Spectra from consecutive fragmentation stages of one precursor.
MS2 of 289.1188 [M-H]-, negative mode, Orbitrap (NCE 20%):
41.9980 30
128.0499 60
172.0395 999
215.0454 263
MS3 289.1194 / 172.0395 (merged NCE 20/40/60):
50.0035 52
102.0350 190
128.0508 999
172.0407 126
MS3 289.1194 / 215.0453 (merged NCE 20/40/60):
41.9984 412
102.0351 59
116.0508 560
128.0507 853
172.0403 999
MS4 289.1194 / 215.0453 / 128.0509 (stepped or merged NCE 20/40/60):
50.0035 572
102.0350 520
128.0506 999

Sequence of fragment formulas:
C15H17N2O4-, minus C5H11NO2 gives C10H6NO2-
C15H17N2O4-, minus C4H10O gives C11H7N2O3-, minus C2HNO3 gives C9H6N-
What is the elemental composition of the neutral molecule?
C15H18N2O4
Deduced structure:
CC(C)(C)OC(=O)NC(Cc1ccccc1C#N)C(=O)O
